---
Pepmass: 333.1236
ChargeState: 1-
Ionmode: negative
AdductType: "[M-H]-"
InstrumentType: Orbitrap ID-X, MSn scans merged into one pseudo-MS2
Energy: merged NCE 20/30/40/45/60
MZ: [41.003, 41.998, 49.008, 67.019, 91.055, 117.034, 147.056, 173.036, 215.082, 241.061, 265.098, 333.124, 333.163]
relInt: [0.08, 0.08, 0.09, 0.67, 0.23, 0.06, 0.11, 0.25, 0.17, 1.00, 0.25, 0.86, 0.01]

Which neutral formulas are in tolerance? C10H24FN2O7P (+1.1 ppm), C18H20F2N2S (-1.9 ppm), C20H18N2O3 (-2.6 ppm), C12H20ClFN6O2 (-3.5 ppm), C14H23ClF4O2 (-4.2 ppm); 32 CHNOPSFCl formulas within 5 ppm. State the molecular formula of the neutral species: C20H18N2O3. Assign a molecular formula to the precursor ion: C20H17N2O3-. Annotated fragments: 265.098 C16H13N2O2-, 241.061 C13H9N2O3-, 173.036 C9H5N2O2-, 91.055 C7H7-, 67.019 C4H3O-. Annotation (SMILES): Cc1ccc(NC(=O)c2ccco2)cc1NC(=O)Cc1ccccc1.
